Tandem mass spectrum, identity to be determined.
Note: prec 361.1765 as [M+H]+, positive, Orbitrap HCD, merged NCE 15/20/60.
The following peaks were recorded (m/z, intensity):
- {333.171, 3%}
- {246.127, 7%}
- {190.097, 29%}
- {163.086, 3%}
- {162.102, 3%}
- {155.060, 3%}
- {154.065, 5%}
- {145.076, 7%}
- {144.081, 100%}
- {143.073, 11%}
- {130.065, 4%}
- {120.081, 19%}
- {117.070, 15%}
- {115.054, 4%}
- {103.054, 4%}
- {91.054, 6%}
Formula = C20H20N6O
Smiles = O=C(NCCc1c[nH]c2ccccc12)C(Cn1cnnn1)c1ccccc1
